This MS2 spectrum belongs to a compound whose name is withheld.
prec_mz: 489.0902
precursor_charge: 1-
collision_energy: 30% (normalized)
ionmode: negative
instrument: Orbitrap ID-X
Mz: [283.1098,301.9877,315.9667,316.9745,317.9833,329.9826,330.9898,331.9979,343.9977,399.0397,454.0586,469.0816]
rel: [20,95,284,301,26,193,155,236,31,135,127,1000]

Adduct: [M-H]-
Formula: C23H21Cl2FN4O3
Name: Poziotinib
Smiles: C=CC(=O)N1CCC(Oc2cc3c(Nc4ccc(Cl)c(Cl)c4F)ncnc3cc2OC)CC1
